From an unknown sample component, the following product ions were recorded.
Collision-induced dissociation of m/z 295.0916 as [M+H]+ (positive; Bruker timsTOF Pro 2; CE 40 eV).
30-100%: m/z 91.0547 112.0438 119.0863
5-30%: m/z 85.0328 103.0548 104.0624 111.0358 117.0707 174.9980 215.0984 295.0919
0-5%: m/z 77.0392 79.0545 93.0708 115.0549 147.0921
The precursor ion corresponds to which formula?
C14H16FN2O2S+
What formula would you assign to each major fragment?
174.9980 C5H4FN2O2S+, 111.0358 C5H4FN2+, 104.0624 C8H8+, 103.0548 C8H7+, 91.0547 C7H7+, 79.0545 C6H7+
m/z 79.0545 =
C6H7+
Which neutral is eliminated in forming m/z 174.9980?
C9H12
Write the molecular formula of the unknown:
C14H15FN2O2S
Translate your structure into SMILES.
CC(C)c1cccc(S(=O)(=O)Nc2ccncc2F)c1
Identity:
N-(3-fluoropyridin-4-yl)-3-(propan-2-yl)benzene-1-sulfonamide
